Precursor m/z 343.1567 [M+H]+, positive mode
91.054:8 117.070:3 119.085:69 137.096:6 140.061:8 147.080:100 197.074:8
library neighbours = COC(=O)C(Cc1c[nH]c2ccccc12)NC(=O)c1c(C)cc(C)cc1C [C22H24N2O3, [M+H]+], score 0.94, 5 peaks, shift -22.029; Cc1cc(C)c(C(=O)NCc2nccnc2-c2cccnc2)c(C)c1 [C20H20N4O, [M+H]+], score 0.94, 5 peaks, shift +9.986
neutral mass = 342.1492
formula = C18H19FN4O2
rdbe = 11
smiles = C1(=O)CN(C(=O)c2c(C)cc(C)cc2C)CCN1c1ncc(F)cn1
instrument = Orbitrap ID-X
collision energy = 60% (normalized)
